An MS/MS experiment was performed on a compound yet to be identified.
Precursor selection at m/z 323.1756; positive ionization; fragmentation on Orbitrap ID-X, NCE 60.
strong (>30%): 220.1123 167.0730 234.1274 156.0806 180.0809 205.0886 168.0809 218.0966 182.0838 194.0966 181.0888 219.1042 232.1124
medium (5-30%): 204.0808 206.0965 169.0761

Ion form [M+H]+; neutral M computed as 323.1756 - 1.0073 = 322.1683.
Even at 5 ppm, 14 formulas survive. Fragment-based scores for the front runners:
C11H24FN6O2P +0.3 ppm, 63%
C20H22N2O2 +0.6 ppm, 100%
C12H23F5N2O2 +1.1 ppm, 51%
C10H20F2N8O2 +1.8 ppm, 75%
C12H26N4O4S +2.6 ppm, 62%
Looks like C20H22N2O2 is the answer: fragments fit, +0.6 ppm, RDBE 11.
Breaking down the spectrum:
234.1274 C17H16N+, loss of C3H7NO2
220.1123 C16H14N+, loss of C4H9NO2
180.0809 C13H10N+, loss of C7H13NO2
167.0730 C12H9N+, loss of C8H14NO2
156.0806 C11H10N+, loss of C9H13NO2
Compound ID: Strictamine; molecular formula C20H22N2O2; SMILES C12CC3C(=CC)CN1CCC1(C2=Nc2ccccc21)C3C(=O)OC
Pathway, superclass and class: Alkaloids / Tryptophan alkaloids
It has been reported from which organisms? Vinca minor, Rhazya stricta and 7 more
